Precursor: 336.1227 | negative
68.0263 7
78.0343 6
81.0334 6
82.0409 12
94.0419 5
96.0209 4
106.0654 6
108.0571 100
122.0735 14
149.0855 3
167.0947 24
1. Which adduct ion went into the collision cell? [M+Cl]-
2. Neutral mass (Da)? 301.1539
3. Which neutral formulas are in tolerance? C15H19N5O2 (-1.9 ppm), C12H25F2NO3S (+3.2 ppm), C13H18F3N5 (+6.2 ppm), C14H24ClN3O2 (-8.0 ppm); 21 CHNOPSFCl formulas within 10 ppm
4. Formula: C15H19N5O2
5. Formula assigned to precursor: C15H19ClN5O2-
6. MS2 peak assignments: 167.0947 C7H11N4O-, 108.0571 C5H6N3-, 82.0409 C3H4N3-, 78.0343 C5H4N-, 68.0263 C2H2N3-
7. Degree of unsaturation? 9
8. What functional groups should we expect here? amide
9. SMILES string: O=C(NCC1CCC(c2ncn[nH]2)O1)c1[nH]ccc1C1CC1
10. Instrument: Bruker timsTOF Pro 2
11. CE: 60 eV
12. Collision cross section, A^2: 249.8
